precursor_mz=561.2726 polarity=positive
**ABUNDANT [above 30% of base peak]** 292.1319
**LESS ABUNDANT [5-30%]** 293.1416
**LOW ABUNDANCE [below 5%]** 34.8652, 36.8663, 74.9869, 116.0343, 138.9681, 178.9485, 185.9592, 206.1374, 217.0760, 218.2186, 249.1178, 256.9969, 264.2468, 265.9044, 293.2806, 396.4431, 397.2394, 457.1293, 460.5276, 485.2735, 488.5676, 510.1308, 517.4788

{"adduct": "[2M+Na]+", "formula": "C17H19NO2", "smiles": "COCC(=O)NC(c1ccccc1)c1ccc(C)cc1", "instrument": "Bruker timsTOF Pro 2", "collision_energy": "20/40/60 eV combined", "ccs": "262.1"}
